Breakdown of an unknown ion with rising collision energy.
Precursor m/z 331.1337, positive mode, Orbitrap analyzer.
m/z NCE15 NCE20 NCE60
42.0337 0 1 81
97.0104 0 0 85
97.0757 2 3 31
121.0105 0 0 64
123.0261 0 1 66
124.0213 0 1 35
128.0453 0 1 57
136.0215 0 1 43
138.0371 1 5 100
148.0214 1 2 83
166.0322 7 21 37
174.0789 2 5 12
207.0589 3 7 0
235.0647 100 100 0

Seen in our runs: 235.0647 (C10H11N4OS+) tops the low-energy scan, 138.0371 (C7H8NS+) tops the high-energy scan.
adduct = [M+H]+
formula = C15H18N6OS
smiles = c1(C)cc(C)n(C(CNC(=O)c2cn(C)nn2)c2cccs2)n1
